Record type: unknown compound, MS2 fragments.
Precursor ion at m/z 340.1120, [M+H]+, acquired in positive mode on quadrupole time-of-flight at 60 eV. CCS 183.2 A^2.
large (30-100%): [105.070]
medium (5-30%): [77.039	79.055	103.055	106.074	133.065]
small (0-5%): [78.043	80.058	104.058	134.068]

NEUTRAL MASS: 339.1041
PRECURSOR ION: C18H18N3O2S+
FRAGMENTS: 105.070 C8H9+, 79.055 C6H7+, 77.039 C6H5+
DIAGNOSTIC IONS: 77.039 = phenyl
FORMULA: C18H17N3O2S
RDBE: 12
GROUPS: amide; methoxy; benzene ring
NAME: N-[3-(3-methoxyphenyl)-1,2,4-thiadiazol-5-yl]-2,5-dimethylbenzamide
SMILES: Cc1ccc(C)c(C(=O)Nc2nc(-c3cccc(OC)c3)ns2)c1
